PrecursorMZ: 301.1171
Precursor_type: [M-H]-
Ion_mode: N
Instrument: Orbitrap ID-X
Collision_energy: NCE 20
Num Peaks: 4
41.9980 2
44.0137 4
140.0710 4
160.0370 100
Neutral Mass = 302.1242
Precursor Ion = C14H16F3N2O2-
Diagnostic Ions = 41.9980 = cyanate
Formula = C14H17F3N2O2
Smiles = O=C(NCCC(O)C1CC1)Nc1cccc(C(F)(F)F)c1
